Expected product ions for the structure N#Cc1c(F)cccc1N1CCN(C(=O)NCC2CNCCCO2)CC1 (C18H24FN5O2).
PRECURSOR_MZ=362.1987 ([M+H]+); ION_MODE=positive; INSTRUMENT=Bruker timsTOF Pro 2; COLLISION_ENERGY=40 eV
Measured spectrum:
peak_mz	height
70.0656	3
84.0813	5
96.0811	9
112.0761	4
113.0712	4
114.0920	8
129.0663	54
151.0671	6
157.0975	100
162.0714	8
163.0673	12
177.0828	5
189.0826	12
190.0793	5
204.0936	2
206.1092	64
232.0887	6
